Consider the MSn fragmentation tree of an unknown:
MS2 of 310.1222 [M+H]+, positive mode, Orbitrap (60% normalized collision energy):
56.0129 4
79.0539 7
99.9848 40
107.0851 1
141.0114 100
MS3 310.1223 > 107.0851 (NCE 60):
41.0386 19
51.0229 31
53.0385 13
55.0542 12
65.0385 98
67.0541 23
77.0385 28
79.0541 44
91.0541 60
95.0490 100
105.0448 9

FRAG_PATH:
C14H20N3O3S+ -(C6H9N3O3S)-> C8H11+
Suggest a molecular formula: C14H19N3O3S
What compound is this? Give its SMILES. Cc1ncc(NC(=O)C(=O)NC2CC3CC(CO)CC32)s1
